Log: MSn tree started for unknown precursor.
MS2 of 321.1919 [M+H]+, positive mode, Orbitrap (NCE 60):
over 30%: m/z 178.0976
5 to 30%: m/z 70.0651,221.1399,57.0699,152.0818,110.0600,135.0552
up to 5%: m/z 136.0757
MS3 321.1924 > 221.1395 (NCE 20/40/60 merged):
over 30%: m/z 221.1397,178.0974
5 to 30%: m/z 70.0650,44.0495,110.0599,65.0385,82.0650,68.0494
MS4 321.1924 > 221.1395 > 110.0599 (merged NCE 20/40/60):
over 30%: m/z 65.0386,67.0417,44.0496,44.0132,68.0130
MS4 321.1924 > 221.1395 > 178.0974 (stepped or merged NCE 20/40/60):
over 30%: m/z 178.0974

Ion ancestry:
C16H25N4O3+ -(C5H8O2)-> C11H17N4O+ -(C5H9N3)-> C6H8NO+
C16H25N4O3+ -(C5H8O2)-> C11H17N4O+ -(C2H5N)-> C9H12N3O+
{"formula": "C16H24N4O3", "smiles": "CC(C)(C)OC(=O)N1CCN(c2nc(C3CC3)cc(=O)[nH]2)CC1", "name": "tert-butyl 4-(4-cyclopropyl-6-oxo-1,6-dihydropyrimidin-2-yl)piperazine-1-carboxylate"}
